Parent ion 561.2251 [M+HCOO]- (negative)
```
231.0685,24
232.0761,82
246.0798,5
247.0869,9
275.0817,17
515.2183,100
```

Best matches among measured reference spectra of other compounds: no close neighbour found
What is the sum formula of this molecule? C31H28N6O2
Class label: Isoindolines
What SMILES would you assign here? n1cn(C)cc1Cn1ccc2ccc(CNCc3[nH]c4ccccc4c3C3NC(=O)c4ccc(O)cc43)cc21
MS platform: Orbitrap ID-X, MSn scans merged into one pseudo-MS2
Energy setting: merged NCE 15/20/40/60
